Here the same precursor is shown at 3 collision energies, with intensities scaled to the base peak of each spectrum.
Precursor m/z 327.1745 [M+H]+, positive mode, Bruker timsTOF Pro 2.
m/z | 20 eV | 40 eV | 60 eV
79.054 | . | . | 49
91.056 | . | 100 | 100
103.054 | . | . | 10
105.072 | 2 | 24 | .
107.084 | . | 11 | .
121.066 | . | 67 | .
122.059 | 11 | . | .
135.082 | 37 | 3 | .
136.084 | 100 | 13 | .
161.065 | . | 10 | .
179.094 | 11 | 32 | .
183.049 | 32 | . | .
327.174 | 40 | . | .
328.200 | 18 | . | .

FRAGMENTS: 135.082 C9H11O+; 121.066 C8H9O+; 107.084 C8H11+; 103.054 C8H7+; 79.054 C6H7+
FORMULA: C16H26N2O3S
NAME: (1-cyclopropylethyl)({[(2-ethoxyphenyl)methyl](methyl)sulfamoyl})methylamine
SMILES: CCOc1ccccc1CN(C)S(=O)(=O)N(C)C(C)C1CC1
